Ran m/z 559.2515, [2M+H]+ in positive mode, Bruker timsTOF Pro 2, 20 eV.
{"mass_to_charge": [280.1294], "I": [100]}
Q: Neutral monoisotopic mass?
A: 279.1219
Q: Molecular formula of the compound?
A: C13H17N3O4
Q: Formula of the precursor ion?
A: C26H35N6O8+
